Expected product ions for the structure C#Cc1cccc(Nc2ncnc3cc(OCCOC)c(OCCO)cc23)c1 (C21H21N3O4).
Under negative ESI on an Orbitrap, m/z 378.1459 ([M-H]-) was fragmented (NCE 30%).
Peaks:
SMALL PEAKS (below 5%) | 318.0870
MID-SIZE PEAKS (5-30%) | 275.0688, 288.0766, 289.0842, 302.0921, 378.1440
BIG PEAKS (above 30% of base peak) | 274.0611, 319.0947
